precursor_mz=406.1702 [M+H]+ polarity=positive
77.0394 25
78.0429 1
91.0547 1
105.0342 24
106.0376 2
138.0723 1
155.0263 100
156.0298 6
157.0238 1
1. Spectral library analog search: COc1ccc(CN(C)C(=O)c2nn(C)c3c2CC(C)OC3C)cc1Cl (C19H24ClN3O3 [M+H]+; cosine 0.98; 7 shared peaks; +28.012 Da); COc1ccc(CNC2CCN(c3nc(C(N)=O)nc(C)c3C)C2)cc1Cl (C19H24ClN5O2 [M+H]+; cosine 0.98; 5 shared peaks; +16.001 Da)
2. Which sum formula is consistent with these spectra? C21H25ClFN3O2
3. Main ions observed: 155.0263 C8H8ClO+
4. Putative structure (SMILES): COc1ccc(CNCCC(=O)N2CCN(c3ccc(F)cc3)CC2)cc1Cl
5. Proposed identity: 3-{[(3-chloro-4-methoxyphenyl)methyl]amino}-1-[4-(4-fluorophenyl)piperazin-1-yl]propan-1-one
6. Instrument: Bruker timsTOF Pro 2
7. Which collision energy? 60 eV
8. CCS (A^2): 205.0
